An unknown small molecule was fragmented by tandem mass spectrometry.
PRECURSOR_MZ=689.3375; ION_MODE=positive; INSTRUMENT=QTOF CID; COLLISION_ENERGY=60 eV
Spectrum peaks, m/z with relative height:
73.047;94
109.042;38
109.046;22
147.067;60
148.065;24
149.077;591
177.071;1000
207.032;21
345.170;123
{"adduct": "[2M+H]+", "formula": "C18H21FN4O2", "smiles": "O=C(N1CCCC(c2nc(=O)[nH][nH]2)C1)C1(Cc2ccccc2F)CC1", "name": "5-(1-{1-[(2-fluorophenyl)methyl]cyclopropanecarbonyl}piperidin-3-yl)-2,3-dihydro-1H-1,2,4-triazol-3-one"}
